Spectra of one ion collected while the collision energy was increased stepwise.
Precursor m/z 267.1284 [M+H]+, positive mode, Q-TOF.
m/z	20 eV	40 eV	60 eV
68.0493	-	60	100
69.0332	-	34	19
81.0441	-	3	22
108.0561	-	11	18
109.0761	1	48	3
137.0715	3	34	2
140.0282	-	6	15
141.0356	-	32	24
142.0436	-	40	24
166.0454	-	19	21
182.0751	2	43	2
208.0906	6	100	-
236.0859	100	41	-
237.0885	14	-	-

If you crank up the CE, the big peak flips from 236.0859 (C11H14N3OS+) to 68.0493 (C4H6N+).
Which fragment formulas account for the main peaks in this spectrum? 236.0859 C11H14N3OS+, 208.0906 C10H14N3S+, 182.0751 C8H12N3S+, 142.0436 C5H8N3S+, 140.0282 C5H6N3S+, 108.0561 C5H6N3+, 69.0332 C4H5O+, 68.0493 C4H6N+. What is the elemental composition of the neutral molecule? C12H18N4OS. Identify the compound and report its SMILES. CNC(=O)C(C)Sc1nnc(C2CC2)n1C1CC1.
